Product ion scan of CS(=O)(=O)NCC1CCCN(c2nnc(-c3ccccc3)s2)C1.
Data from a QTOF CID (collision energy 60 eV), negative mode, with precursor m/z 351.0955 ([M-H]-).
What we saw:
# Ion m/z	RA
117.045	40
109.078	100
93.998	83
89.040	43
78.986	31
78.974	49
71.979	22
63.964	18
